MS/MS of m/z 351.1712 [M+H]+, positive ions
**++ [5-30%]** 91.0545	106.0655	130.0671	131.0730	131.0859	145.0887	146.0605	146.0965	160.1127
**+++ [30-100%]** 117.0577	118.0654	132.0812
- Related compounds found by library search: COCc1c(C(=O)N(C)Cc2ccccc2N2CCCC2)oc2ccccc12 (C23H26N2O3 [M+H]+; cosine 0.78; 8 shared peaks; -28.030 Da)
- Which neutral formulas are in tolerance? C21H22N2O3 (+2.5 ppm), C13H26N4O5S (+4.4 ppm), C13H27ClN6OS (-4.7 ppm), C16H22F4N2O2 (+6.2 ppm); 55 CHNOPSFCl formulas within 10 ppm
- Best-fit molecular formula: C21H22N2O3
- Structure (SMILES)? CC1CCc2ccccc2N1C(=O)COc1ccc2c(c1)NC(=O)CC2
- Instrument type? Bruker timsTOF Pro 2
- Collision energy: 60 eV
- Collision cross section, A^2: 191.9
